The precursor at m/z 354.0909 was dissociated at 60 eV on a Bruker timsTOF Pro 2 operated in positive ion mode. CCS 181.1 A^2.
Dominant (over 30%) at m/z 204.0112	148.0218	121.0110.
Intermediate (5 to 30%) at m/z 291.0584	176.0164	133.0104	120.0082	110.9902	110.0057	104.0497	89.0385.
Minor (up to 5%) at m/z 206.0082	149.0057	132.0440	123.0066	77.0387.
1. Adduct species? [M+H]+
2. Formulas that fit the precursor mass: C18H15N3O3S (+0.6 ppm), C11H15N9OS2 (-1.3 ppm), C15H19ClF3NOS (+2.3 ppm), C19H8FN7 (+3.1 ppm), C10H19F4N3O2S2 (-5.3 ppm); 104 CHNOPSFCl formulas within 10 ppm
3. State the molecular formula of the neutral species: C18H15N3O3S
4. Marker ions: 77.0387 = phenyl
5. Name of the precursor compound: N-[4-(carbamoylmethyl)phenyl]-2-oxo-6-(thiophen-2-yl)-1,2-dihydropyridine-3-carboxamide
6. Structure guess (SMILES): c1(CC(N)=O)ccc(NC(=O)c2ccc(-c3cccs3)[nH]c2=O)cc1
